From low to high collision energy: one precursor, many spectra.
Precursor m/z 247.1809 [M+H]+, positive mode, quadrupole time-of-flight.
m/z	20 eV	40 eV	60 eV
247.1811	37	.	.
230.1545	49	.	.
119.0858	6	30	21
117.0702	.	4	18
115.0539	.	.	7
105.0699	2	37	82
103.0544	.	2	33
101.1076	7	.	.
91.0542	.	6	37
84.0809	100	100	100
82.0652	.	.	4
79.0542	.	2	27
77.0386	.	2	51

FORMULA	C15H22N2O
SMILES	Cc1ccccc1CCC(=O)N1CCCC(N)C1
